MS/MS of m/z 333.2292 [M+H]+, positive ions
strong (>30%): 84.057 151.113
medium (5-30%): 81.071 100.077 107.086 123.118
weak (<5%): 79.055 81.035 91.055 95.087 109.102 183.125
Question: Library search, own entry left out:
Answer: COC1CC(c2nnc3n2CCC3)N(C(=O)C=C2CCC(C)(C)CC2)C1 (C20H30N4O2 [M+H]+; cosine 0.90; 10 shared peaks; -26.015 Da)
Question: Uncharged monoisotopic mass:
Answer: 332.2212
Question: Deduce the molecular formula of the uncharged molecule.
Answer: C18H28N4O2
Question: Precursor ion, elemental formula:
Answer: C18H29N4O2+
Question: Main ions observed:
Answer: 183.125 C8H15N4O+, 151.113 C10H15O+, 123.118 C9H15+, 109.102 C8H13+, 107.086 C8H11+, 100.077 C5H10NO+, 84.057 C3H6N3+, 81.071 C6H9+
Question: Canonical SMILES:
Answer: COC1CC(c2nncn2C)N(C(=O)C=C2CCC(C)(C)CC2)C1
Question: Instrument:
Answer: Bruker timsTOF Pro 2
Question: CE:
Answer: 40 eV
Question: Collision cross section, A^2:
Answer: 190.3
